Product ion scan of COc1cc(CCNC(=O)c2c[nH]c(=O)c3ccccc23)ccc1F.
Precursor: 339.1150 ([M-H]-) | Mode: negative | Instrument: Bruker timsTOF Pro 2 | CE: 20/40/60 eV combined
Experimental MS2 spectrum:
# high
144.046; 339.116
# mid
143.038; 187.052; 199.052
# low
116.051; 169.041
Ion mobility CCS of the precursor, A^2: 177.8
